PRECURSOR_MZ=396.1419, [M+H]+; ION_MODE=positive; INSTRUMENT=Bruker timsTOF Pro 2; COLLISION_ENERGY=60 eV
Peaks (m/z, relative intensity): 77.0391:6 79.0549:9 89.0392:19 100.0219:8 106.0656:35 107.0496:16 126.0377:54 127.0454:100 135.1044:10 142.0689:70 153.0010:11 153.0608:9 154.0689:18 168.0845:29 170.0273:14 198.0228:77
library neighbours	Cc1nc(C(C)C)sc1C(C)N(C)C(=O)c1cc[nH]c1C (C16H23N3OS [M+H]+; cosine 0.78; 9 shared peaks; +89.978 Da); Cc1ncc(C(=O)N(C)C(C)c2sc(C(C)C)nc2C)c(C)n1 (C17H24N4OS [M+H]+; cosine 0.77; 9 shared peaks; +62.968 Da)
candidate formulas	C18H25N3O3S2 (+2.3 ppm), C15H21ClF3N5O2 (+2.6 ppm), C13H17F4N7O3 (+4.4 ppm), C13H25F4N3O2S2 (+5.5 ppm), C21H19ClFN5 (+8.4 ppm); 132 CHNOPSFCl formulas within 10 ppm
formula	C18H25N3O3S2
fragments	198.0228 C8H8NO3S+, 170.0273 C7H8NO2S+, 168.0845 C9H14NS+, 154.0689 C8H12NS+, 142.0689 C7H12NS+, 127.0454 C6H9NS+, 126.0377 C6H8NS+, 89.0392 C7H5+
smiles	Cc1ccc(S(N)(=O)=O)cc1C(=O)N(C)C(C)c1sc(C(C)C)nc1C
name	N,2-dimethyl-N-{1-[4-methyl-2-(propan-2-yl)-1,3-thiazol-5-yl]ethyl}-5-sulfamoylbenzamide
